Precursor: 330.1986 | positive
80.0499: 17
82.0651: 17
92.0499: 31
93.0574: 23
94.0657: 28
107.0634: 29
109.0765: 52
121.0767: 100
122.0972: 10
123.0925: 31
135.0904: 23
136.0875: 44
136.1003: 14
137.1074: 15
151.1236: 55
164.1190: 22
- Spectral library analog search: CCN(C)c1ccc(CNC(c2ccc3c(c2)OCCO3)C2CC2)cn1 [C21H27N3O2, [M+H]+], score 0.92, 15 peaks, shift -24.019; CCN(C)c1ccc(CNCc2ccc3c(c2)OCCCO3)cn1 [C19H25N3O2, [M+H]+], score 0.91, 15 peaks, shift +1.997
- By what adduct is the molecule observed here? [M+H]+
- What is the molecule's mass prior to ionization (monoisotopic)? 329.1903
- Possible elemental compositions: C16H25F2N3O2 (-0.5 ppm), C21H28ClN (+0.9 ppm), C19H24FN3O (+3.0 ppm), C11H28FN5O3S (+5.0 ppm), C18H32ClNS (-9.3 ppm); 24 CHNOPSFCl formulas within 10 ppm
- What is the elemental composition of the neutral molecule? C19H24FN3O
- Key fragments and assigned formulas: 137.1074 C8H13N2+, 135.0904 C8H11N2+, 109.0765 C6H9N2+, 94.0657 C6H8N+, 93.0574 C6H7N+, 92.0499 C6H6N+, 82.0651 C5H8N+, 80.0499 C5H6N+
- Which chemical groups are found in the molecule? secondary amine; benzene ring; pyridine; aryl fluoride
- Identify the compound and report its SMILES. CCN(C)c1ccc(CNC2CCCOc3c(F)cccc32)cn1
- Instrument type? Bruker timsTOF Pro 2
- Which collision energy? 60 eV
- Collision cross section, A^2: 170.8
